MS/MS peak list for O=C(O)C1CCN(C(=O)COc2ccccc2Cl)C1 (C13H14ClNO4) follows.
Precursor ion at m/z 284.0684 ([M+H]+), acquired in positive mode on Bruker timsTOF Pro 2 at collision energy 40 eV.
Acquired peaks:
ABUNDANT (>30%): 112.076 [C6H10NO+]
LESS ABUNDANT (5-30%): 114.055 [C5H8NO2+],128.071 [C6H10NO2+],141.011 [C7H6ClO+],87.032 [C3H5NO2+],113.015 [C6H6Cl+],111.000 [C6H4Cl+],115.063 [C5H9NO2+],77.039 [C6H5+],70.065 [C4H8N+]
LOW ABUNDANCE (<5%): 98.060 [C5H8NO+],157.074 [C7H11NO3+],116.071 [C5H10NO2+],110.060 [C6H8NO+],85.053 [C4H7NO+],68.050 [C4H6N+]
